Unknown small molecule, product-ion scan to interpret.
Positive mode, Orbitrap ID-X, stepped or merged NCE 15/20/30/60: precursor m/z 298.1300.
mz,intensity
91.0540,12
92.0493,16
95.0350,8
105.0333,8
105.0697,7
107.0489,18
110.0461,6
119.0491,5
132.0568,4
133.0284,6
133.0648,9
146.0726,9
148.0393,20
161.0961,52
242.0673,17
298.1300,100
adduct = [M+H]+
formula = C15H15N5O2
smiles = CC1(C)CC(c2nc(-c3ncn[nH]3)no2)c2ccccc2O1
